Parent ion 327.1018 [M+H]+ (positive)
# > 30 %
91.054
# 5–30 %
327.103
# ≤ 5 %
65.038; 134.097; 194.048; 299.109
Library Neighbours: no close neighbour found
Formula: C17H15ClN4O
Precursor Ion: C17H16ClN4O+
Fragments: 194.048 C9H9ClN3+, 134.097 C9H12N+
Rdbe: 12
Smiles: N#Cc1cnc(N2CCN(Cc3ccccc3)C(=O)C2)c(Cl)c1
Name: 6-(4-Benzyl-3-oxopiperazin-1-yl)-5-chloropyridine-3-carbonitrile
Instrument: Orbitrap ID-X
Collision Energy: NCE 20/30/60 merged
